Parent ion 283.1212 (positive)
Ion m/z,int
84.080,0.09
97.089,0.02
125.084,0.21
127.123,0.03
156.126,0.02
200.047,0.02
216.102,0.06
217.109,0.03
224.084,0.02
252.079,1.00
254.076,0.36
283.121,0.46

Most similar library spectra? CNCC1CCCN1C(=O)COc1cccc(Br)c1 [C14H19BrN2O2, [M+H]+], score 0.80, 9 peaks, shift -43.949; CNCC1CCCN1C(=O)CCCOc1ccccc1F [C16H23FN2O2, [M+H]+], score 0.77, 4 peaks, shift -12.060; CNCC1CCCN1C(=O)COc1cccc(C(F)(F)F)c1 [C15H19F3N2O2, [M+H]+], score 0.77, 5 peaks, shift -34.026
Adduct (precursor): [M+H]+
Empirical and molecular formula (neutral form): C14H19ClN2O2
Peak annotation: 252.079 C13H15ClNO2+, 216.102 C13H14NO2+, 127.123 C7H15N2+, 125.084 C7H11NO+, 84.080 C5H10N+
In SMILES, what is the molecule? C(Oc1ccccc1Cl)C(=O)N1CCCC1CNC
Instrument: Bruker timsTOF Pro 2
Collision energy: 20 eV
Collision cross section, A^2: 163.2
